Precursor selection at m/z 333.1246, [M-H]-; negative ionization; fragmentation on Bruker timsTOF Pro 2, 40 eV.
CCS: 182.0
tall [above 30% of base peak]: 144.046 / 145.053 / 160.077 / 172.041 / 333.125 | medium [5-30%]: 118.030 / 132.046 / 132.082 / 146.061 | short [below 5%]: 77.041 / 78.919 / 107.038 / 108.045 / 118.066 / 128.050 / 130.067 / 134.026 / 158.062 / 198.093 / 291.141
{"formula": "C20H18N2O3", "fragments": "172.041 C10H6NO2-, 160.077 C10H10NO-, 145.053 C9H7NO-, 144.046 C9H6NO-, 132.046 C8H6NO-", "smiles": "O=C1Cc2ccc(CC(=O)N3CC4(CC4)Oc4ccccc43)cc2N1"}
